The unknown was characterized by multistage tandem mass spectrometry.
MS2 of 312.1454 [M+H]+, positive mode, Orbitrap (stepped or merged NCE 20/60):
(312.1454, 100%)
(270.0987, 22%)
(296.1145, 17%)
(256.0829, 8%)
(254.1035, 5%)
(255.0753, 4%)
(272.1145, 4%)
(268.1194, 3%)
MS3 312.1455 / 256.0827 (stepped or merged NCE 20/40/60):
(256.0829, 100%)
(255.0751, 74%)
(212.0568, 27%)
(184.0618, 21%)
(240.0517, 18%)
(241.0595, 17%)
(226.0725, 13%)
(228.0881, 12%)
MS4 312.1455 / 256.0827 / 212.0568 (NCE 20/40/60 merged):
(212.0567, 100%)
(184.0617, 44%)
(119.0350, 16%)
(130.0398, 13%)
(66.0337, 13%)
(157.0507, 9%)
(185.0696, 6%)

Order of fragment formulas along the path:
C16H18N5O2+, minus C4H8 gives C12H10N5O2+
Formula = C16H17N5O2
Smiles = COc1cc(Nc2ncnc3c2ncn3C2CC2)cc(OC)c1
